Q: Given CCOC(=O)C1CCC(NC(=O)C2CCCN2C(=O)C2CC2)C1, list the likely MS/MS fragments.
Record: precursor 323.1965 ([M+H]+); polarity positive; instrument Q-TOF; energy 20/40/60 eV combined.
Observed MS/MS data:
69.034	40	C4H5O+
70.066	519	C4H8N+
138.092	999	C8H12NO+
158.118	38	C8H16NO2+
166.087	640	C9H12NO2+
255.171	23	C13H23N2O3+
323.197	138	C17H27N2O4+
